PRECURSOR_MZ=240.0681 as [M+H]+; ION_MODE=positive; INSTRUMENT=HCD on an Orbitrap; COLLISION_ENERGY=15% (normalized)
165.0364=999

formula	C11H13NO3S
precursor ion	C11H14NO3S+
smiles	O=C(O)CNC(=O)c1cc2c(s1)CCCC2
